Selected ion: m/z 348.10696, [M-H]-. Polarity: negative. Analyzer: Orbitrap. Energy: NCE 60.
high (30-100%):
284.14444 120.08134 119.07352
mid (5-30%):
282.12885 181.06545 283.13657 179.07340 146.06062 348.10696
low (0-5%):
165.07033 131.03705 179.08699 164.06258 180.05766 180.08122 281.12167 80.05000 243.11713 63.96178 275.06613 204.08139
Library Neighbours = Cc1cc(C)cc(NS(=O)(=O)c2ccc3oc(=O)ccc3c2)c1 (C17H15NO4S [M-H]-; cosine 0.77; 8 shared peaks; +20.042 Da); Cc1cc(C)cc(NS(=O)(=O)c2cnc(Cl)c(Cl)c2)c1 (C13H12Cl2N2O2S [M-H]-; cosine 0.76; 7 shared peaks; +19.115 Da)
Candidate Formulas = C21H19NO2S (+1.7 ppm), C12H19F4NO6 (-1.8 ppm), C11H17F2N7O2S (+2.8 ppm); 39 CHNOPSFCl formulas within 5 ppm
Formula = C21H19NO2S
Rdbe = 13
Groups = aniline nitrogen, sulfonamide, benzene ring
Smiles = Cc1cc(C)cc(NS(=O)(=O)c2ccc3c(c2)Cc2ccccc2-3)c1
